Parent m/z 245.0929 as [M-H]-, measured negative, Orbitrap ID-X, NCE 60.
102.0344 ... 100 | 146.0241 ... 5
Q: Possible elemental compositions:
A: C13H14N2O3 (-1.1 ppm), C10H18ClF3O (+1.4 ppm), C9H18F3O2P (+2.1 ppm), C5H16ClFN6O2 (-2.2 ppm), C8H17F3N2OS (-4.8 ppm); 9 CHNOPSFCl formulas within 5 ppm
Q: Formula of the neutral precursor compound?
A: C13H14N2O3
Q: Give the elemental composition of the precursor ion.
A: C13H13N2O3-
Q: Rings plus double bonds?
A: 8
Q: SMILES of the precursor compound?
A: CC(C)Cn1nc(C(=O)O)c2ccccc2c1=O
